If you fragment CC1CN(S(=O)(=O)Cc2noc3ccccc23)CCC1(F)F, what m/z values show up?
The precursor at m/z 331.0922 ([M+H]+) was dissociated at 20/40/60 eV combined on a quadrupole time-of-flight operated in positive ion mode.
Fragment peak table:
+++ (30-100%): 77.040 132.045 225.033 | ++ (5-30%): 99.061 102.035 104.051 105.035 134.078 148.094 182.045 213.034 291.081 311.087 331.094 | + (0-5%): 94.066 130.041 150.056 161.072
